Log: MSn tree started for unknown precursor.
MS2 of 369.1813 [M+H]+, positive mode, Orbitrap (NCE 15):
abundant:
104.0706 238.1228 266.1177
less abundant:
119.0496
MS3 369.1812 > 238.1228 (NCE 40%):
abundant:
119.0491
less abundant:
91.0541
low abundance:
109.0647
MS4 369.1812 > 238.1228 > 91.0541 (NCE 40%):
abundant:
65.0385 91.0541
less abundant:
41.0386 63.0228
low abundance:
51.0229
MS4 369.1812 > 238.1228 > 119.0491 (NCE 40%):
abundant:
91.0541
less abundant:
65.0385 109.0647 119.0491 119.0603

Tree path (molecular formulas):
C21H25N2O4+ -(C5H9NO3)-> C16H16NO+ -(C9H9NO)-> C7H7+
C21H25N2O4+ -(C5H9NO3)-> C16H16NO+ -(C8H9N)-> C8H7O+
{"formula": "C21H24N2O4", "class": "Organic acids and derivatives > Peptidomimetics > Hybrid peptides", "smiles": "COC(=O)CCNC(=O)C(Cc1ccccc1)NC(=O)c1ccc(C)cc1"}
